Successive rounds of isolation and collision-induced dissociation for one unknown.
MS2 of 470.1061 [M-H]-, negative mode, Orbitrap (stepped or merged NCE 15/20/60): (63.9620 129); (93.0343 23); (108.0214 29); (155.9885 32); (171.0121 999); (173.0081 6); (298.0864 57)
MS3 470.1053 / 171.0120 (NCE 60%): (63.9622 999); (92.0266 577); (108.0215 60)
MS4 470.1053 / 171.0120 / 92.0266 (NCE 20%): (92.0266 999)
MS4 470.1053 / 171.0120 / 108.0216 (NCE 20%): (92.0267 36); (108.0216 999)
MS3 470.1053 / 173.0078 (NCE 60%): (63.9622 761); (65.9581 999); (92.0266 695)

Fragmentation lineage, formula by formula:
C27H20NO5S-, minus C20H13NO2 gives C7H7O3S-, minus CH3O2S gives C6H4O-
FORMULA	C27H21NO5S
CLASS	Naphthalenes / Naphthols and derivatives
SMILES	COc1ccc(S(=O)(=O)Nc2cc(-c3c(O)ccc4ccccc34)c(O)c3ccccc23)cc1
